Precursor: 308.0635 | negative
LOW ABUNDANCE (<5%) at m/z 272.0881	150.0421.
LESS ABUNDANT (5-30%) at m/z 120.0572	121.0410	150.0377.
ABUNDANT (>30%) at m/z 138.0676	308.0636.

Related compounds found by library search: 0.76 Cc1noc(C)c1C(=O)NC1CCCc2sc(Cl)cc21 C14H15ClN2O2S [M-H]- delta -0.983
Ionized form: [M-H]-
Possible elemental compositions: C14H16ClN3OS (+1.7 ppm), C10H6F3N9 (+3.1 ppm), C12H12FN5O2S (+3.9 ppm), C11H16FNO6S (+8.2 ppm), C10H20N3O2PS2 (-8.7 ppm); 60 CHNOPSFCl formulas within 10 ppm
Which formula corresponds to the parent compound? C14H16ClN3OS
Suggested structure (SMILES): C(CC(=O)NC1CCCc2sc(Cl)cc21)c1c[nH]cn1
Instrument: Bruker timsTOF Pro 2
Which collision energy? 20 eV
CCS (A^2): 171.6
